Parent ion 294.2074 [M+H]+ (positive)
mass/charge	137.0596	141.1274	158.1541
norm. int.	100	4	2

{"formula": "C17H27NO3", "precursor_ion": "C17H28NO3+", "fragments": "141.1274 C9H17O+, 137.0596 C8H9O2+", "rdbe": "5", "class": "Benzenoids > Phenols > Methoxyphenols", "smiles": "CCCCCCCCC(=O)NCc1ccc(O)c(OC)c1", "name": "Nonivamide", "main_family": "Solanaceae", "instrument": "Orbitrap ID-X", "collision_energy": "NCE 20"}
